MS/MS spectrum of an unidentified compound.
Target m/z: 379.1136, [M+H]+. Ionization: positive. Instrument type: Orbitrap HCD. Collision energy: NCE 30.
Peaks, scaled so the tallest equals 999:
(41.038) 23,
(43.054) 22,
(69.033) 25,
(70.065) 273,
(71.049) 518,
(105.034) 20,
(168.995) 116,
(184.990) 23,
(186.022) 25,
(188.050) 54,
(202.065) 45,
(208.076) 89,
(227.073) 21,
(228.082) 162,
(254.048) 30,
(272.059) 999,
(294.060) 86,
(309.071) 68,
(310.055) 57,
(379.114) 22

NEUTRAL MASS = 378.1050
PRECURSOR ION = C18H20FN2O4S+
FRAGMENTS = 228.082 C14H11FNO+, 71.049 C4H7O+, 70.065 C4H8N+
FORMULA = C18H19FN2O4S
RDBE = 10
GROUPS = amide, sulfonamide, benzene ring, aryl fluoride
SMILES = Cc1cc(NC(=O)c2cccc(S(=O)(=O)NC3CCOC3)c2)ccc1F
